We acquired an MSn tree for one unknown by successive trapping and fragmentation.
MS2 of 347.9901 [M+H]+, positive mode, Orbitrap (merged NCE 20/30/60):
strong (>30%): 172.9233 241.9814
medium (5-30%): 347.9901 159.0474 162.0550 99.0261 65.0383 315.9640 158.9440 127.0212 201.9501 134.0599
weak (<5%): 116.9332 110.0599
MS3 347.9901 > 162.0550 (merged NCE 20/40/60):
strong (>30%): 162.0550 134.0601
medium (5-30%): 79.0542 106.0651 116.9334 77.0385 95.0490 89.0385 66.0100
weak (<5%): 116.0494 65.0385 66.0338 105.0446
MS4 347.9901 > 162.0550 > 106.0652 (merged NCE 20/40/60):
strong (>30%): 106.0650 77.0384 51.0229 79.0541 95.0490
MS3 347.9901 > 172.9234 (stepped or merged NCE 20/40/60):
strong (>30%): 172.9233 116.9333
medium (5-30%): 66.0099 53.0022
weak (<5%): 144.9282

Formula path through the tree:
C12H15BrNO4S+ -(C3H7BrO2S)-> C9H8NO2+ -(C2O2)-> C7H8N+
C12H15BrNO4S+ -(C7H13NO2S)-> C5H2BrO2+
FORMULA: C12H14BrNO4S
SMILES: COC(=O)CSC1CCN(C(=O)c2ccc(Br)o2)C1
